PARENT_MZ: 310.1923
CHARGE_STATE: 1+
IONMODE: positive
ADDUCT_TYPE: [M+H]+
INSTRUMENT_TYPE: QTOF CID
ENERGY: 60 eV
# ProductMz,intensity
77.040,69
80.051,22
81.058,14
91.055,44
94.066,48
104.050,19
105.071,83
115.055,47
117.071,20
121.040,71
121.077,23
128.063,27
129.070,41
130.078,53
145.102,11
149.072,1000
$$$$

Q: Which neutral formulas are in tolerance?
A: C17H28NO2P (-2.4 ppm), C19H23N3O (+2.9 ppm), C9H24FN9S (-3.0 ppm), C16H27N3OS (-8.0 ppm); 14 CHNOPSFCl formulas within 10 ppm
Q: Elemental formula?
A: C19H23N3O
Q: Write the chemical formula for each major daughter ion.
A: 149.072 C8H9N2O+; 130.078 C10H10+; 129.070 C10H9+; 121.040 C6H5N2O+; 115.055 C9H7+; 105.071 C8H9+; 91.055 C7H7+; 77.040 C6H5+
Q: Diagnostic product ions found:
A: 91.055 = benzyl/tropylium, 77.040 = phenyl
Q: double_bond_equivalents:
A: 10
Q: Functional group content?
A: amide; benzene ring; pyrrolidine; pyrazole
Q: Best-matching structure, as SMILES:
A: c12c(n[nH]c1C(=O)N1CCCC1c1ccccc1C)CCCC2
Q: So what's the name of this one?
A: 3-[2-(2-methylphenyl)pyrrolidine-1-carbonyl]-4,5,6,7-tetrahydro-2H-indazole
